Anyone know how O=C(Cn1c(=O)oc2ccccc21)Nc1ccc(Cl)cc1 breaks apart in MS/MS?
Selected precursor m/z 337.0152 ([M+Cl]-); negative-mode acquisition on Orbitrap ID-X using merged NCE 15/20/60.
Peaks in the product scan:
STRONG, > 30 %: 120.045; 148.040 [C8H6NO2-]; 301.039 [C15H10ClN2O3-]. MEDIUM, 5–30 %: 118.029; 150.011. WEAK, ≤ 5 %: 92.050 [C6H6N-]; 134.024 [C7H4NO2-]; 171.055.
